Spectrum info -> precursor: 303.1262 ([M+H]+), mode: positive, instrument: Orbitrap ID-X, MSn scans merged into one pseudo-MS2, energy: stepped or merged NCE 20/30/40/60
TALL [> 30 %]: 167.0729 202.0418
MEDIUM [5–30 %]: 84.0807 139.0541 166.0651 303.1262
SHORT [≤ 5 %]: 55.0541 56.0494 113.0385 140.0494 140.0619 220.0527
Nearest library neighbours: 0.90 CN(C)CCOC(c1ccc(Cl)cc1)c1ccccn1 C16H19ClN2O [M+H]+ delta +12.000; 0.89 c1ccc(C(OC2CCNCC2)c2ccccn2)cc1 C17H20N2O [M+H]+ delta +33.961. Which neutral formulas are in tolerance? C10H18F4N4S (+0.3 ppm), C12H16F2N4O3 (-0.4 ppm), C17H19ClN2O (+1.1 ppm), C14H20ClFN2O2 (-2.7 ppm); 22 CHNOPSFCl formulas within 5 ppm. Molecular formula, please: C17H19ClN2O. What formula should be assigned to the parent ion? C17H20ClN2O+. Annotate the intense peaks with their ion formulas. 202.0418 C12H9ClN+; 167.0729 C12H9N+; 166.0651 C12H8N+. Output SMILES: Clc1ccc(C(OC2CCNCC2)c2ccccn2)cc1.
